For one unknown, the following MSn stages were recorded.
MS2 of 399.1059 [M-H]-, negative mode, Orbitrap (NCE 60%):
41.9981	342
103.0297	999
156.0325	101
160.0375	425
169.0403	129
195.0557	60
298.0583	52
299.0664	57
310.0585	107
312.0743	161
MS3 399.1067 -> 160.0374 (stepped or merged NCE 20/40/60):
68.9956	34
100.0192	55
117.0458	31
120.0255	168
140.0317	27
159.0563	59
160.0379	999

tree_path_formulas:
C20H14F3N4O2- -(C13H9N3O2)-> C7H5F3N-
1. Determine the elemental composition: C20H15F3N4O2
2. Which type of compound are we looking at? Trifluoromethylbenzenes
3. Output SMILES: CC(=O)C1=C(C)N(c2cccc(C(F)(F)F)c2)C(=O)NC1c1ccc(C#N)nc1
